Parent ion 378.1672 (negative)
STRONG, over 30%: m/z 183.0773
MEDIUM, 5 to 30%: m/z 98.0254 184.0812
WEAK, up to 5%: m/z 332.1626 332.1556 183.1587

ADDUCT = [M+HCOO]-
CANDIDATE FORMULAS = C17H23N3O4 (+0.4 ppm), C10H20F5N7 (-3.1 ppm), C16H26F2NO2P (+6.2 ppm); 33 CHNOPSFCl formulas within 10 ppm
FORMULA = C17H23N3O4
SMILES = N(CCNC(C)=O)C(=O)C1CC(=O)N(c2ccc(OCC)cc2)C1
INSTRUMENT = Bruker timsTOF Pro 2
COLLISION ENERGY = 20 eV
CCS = 198.7
